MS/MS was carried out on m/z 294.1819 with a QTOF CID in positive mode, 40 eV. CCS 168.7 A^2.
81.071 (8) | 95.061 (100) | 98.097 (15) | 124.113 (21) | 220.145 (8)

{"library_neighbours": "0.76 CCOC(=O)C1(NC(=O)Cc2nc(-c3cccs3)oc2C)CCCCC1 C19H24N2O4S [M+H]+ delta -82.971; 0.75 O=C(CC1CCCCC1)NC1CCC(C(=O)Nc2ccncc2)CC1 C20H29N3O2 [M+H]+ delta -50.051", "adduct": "[M+H]+", "neutral_mass": "293.1739", "formula": "C15H23N3O3", "fragments": "124.113 C8H14N+; 98.097 C6H12N+; 95.061 C5H7N2+", "smiles": "CCOC(=O)C1(NC(=O)C(C)n2cccn2)CCCCC1"}
